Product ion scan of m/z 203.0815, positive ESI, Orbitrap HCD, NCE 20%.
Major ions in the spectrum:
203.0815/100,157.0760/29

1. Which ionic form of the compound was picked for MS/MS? [M+H]+
2. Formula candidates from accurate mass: C11H10N2O2 (0.0 ppm), C6H11ClN6 (+4.2 ppm), C6H13F3N2S (-4.6 ppm); 4 CHNOPSFCl formulas within 5 ppm
3. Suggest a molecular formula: C11H10N2O2
4. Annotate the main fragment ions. 157.0760 C10H9N2+
5. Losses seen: CH2O2 (formic acid (or H2O + CO)) to 157.0760
6. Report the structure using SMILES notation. O=C(O)Cc1cnn(-c2ccccc2)c1
